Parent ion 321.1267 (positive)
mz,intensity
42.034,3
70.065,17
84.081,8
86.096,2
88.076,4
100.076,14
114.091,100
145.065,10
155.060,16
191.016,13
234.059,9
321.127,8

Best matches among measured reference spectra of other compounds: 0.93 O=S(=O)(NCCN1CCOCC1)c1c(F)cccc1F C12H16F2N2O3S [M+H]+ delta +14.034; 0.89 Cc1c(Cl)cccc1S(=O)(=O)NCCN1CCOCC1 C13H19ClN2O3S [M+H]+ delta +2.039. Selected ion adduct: [M+H]+. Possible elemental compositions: C16H20N2O3S (-0.1 ppm), C16H18ClFN4 (-3.1 ppm), C13H18F2N2O5 (+3.3 ppm), C11H20F4N2O2S (+3.9 ppm); 29 CHNOPSFCl formulas within 5 ppm. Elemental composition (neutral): C16H20N2O3S. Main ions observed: 234.059 C12H12NO2S+, 191.016 C10H7O2S+, 114.091 C6H12NO+, 100.076 C5H10NO+, 88.076 C4H10NO+, 84.081 C5H10N+, 70.065 C4H8N+. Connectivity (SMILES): O=S(=O)(NCCN1CCOCC1)c1ccc2ccccc2c1. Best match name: N-[2-(morpholin-4-yl)ethyl]naphthalene-2-sulfonamide. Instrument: Orbitrap ID-X. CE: NCE 45%.
